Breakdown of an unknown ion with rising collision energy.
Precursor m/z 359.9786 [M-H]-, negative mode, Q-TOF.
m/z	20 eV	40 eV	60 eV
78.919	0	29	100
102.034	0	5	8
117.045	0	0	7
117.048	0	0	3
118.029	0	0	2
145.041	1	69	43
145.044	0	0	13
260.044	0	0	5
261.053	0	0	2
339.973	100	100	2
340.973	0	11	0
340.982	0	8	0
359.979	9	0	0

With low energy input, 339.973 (C15H7BrN3O2-) is the prominent product ion; with high energy input, 78.919 (Br-) is.
Formula: C15H9BrFN3O2
Smiles: c1(F)cc(Br)ccc1NC(=O)c1n[nH]c(=O)c2ccccc12
